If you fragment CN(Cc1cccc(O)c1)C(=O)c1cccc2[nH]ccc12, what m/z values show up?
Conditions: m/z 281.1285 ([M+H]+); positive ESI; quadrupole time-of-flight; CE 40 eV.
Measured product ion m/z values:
77.0391 (17), 79.0547 (6), 107.0501 (100), 116.0499 (21), 118.0661 (4), 130.0657 (3), 142.0531 (3), 144.0451 (23), 204.0819 (2), 222.0920 (6)
CCS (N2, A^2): 165.9
